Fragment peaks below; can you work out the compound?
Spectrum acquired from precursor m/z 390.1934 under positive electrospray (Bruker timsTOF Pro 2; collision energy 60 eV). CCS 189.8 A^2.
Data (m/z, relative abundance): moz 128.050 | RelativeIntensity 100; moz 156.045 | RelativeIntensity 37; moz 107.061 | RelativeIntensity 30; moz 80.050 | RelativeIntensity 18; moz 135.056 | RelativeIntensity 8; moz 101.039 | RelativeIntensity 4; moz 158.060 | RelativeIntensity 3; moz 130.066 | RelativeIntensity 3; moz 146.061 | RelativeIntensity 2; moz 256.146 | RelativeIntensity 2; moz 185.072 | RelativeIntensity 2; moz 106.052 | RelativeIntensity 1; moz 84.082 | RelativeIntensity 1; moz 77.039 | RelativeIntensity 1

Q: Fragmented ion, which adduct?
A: [M+H]+
Q: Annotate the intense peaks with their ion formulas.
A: 156.045 C10H6NO+; 135.056 C7H7N2O+; 128.050 C9H6N+; 107.061 C6H7N2+; 80.050 C5H6N+
Q: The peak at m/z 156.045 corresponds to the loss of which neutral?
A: C12H18N4O
Q: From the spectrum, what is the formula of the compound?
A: C22H23N5O2
Q: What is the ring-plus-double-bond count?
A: 14
Q: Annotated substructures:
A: amide, benzene ring, pyridine, pyrrolidine, imidazole
Q: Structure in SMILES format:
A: CC1C(NC(=O)C2CC2c2c[nH]cn2)CCN1C(=O)c1cncc2ccccc12
